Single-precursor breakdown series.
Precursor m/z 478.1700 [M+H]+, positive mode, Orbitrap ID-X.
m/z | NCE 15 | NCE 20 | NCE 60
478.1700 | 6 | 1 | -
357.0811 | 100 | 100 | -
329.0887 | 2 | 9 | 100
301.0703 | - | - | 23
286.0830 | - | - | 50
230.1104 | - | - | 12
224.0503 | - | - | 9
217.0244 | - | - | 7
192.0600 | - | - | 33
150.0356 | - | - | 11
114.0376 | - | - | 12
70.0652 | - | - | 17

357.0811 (C17H14FN4O2S+) dominates at low energy and 329.0887 (C16H14FN4OS+) at high energy.
FRAGMENTS: 357.0811 C17H14FN4O2S+, 329.0887 C16H14FN4OS+, 70.0652 C4H8N+
FORMULA: C25H24FN5O2S
SMILES: O=C(Cn1nc(-c2ccc(F)cc2)c2sc(N3CCCC3)nc2c1=O)NCCc1ccccc1
